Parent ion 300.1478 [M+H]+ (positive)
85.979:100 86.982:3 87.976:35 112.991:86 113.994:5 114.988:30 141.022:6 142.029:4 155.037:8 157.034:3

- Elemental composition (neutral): C14H22ClN3O2
- What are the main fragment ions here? 155.037 C7H8ClN2+, 141.022 C6H6ClN2+, 112.991 C4H2ClN2+
- Connectivity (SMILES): C(O)(CNC(=O)c1nc(C(C)C)ncc1Cl)CC(C)C
- MS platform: Bruker timsTOF Pro 2
- CE: 60 eV
- Collision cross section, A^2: 174.3
